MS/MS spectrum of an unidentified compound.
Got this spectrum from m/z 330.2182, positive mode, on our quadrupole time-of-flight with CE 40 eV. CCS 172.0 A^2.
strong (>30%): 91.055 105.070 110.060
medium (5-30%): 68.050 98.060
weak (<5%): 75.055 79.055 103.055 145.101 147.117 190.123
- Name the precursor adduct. [M+H]+
- What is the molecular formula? C19H27N3O2
- Write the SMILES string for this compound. Cc1noc(C)c1CN(C)C(=O)NC(C)C(C)(C)c1ccccc1
